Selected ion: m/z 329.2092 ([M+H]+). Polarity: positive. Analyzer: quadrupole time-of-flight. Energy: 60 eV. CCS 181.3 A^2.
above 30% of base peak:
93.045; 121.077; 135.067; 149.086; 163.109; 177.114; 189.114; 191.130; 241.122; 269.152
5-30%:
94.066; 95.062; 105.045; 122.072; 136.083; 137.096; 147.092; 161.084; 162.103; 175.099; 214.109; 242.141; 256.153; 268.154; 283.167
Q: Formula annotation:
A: C17H24N6O
Q: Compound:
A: 2-methyl-2-(1-methyl-1H-pyrazol-4-yl)-4-[6-(pyrrolidin-1-yl)pyrimidin-4-yl]morpholine
Q: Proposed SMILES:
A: Cn1cc(C2(C)CN(c3cc(N4CCCC4)ncn3)CCO2)cn1
